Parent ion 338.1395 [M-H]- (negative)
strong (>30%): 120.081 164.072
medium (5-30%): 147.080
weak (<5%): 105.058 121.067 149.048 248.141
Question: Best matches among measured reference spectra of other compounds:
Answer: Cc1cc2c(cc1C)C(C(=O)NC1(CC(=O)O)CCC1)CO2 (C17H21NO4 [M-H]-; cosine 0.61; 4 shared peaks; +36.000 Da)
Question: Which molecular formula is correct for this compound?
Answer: C20H21NO4
Question: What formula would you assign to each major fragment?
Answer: 164.072 C9H10NO2-; 147.080 C10H11O-; 120.081 C8H10N-
Question: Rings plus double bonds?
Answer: 11
Question: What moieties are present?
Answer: carboxylic acid; amide; benzene ring
Question: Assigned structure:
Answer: Cc1cc2c(cc1C)C(C(=O)Nc1cc(C(=O)O)c(C)cc1C)CO2
Question: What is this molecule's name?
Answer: 5-(5,6-dimethyl-2,3-dihydro-1-benzofuran-3-amido)-2,4-dimethylbenzoic acid
Question: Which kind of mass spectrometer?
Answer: Bruker timsTOF Pro 2
Question: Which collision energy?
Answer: 40 eV
Question: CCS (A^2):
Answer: 175.3
